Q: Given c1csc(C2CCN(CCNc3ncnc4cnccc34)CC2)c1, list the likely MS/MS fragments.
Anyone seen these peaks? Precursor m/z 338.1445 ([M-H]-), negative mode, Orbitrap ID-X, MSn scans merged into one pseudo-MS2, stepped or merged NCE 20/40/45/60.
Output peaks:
118.041 = 9 / 143.036 = 2 / 144.057 = 24 / 145.052 = 17 / 158.059 = 5 / 171.068 = 11 / 338.144 = 100
